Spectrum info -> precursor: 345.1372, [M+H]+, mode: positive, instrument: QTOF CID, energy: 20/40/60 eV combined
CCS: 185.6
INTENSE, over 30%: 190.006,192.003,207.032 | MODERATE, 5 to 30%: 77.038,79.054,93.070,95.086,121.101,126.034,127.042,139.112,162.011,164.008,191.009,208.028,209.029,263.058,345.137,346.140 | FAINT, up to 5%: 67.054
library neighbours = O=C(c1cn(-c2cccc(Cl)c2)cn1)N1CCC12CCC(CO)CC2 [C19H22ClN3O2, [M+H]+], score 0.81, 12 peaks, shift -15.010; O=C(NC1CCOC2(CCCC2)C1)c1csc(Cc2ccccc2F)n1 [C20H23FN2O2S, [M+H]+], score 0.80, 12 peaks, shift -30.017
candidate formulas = C19H21ClN2O2 (+2.2 ppm), C16H25Cl2F3 (+4.0 ppm), C12H18ClFN8O (+6.7 ppm); 72 CHNOPSFCl formulas within 10 ppm
formula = C19H21ClN2O2
precursor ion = C19H22ClN2O2+
fragments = 263.058 C13H12ClN2O2+, 207.032 C10H8ClN2O+, 190.006 C10H5ClNO+, 162.011 C9H5ClN+, 139.112 C9H15O+, 121.101 C9H13+, 95.086 C7H11+, 93.070 C7H9+
smiles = O=C(NC1CCOC2(CCCC2)C1)c1ccc(Cl)c2cccnc12
